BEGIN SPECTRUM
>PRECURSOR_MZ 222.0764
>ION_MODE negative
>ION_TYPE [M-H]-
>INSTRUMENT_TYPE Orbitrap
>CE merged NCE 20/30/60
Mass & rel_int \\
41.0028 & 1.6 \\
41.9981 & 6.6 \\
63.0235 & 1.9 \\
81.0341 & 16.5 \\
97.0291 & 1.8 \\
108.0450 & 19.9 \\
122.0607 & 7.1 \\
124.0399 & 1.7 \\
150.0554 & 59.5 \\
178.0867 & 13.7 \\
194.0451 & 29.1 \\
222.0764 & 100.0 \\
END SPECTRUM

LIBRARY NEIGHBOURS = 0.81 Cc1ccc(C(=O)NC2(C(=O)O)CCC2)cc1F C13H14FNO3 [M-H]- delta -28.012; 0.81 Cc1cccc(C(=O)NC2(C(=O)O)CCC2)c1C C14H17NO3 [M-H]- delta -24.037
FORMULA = C11H13NO4
FRAGMENTS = 194.0451 C9H8NO4-; 150.0554 C8H8NO2-; 108.0450 C6H6NO-
DIAGNOSTIC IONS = 41.9981 = cyanate
GROUPS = carboxylic acid, amide, furan
SMILES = Cc1occc1C(=O)NC1(C(=O)O)CCC1
